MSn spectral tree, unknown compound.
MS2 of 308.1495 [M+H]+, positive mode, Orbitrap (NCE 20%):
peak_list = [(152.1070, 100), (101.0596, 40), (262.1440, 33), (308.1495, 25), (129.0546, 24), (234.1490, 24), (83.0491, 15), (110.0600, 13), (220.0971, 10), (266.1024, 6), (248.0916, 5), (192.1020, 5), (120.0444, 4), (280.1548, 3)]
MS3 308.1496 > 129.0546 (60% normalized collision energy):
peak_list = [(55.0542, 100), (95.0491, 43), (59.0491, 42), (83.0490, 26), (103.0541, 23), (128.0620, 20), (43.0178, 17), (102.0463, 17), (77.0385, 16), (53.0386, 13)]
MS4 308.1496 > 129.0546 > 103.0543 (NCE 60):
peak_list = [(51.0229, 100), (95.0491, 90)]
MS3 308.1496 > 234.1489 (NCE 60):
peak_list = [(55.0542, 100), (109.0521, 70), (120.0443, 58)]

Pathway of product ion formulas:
C16H22NO5+ -(C10H13NO2)-> C6H9O3+
C16H22NO5+ -(C2H2O3)-> C14H20NO2+
Formula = C16H21NO5
Smiles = CCCOc1ccccc1NC(=O)C1CC(C)C(C(=O)O)O1
Name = rac-(2R,3R,5R)-3-methyl-5-[(2-propoxyphenyl)carbamoyl]oxolane-2-carboxylic acid
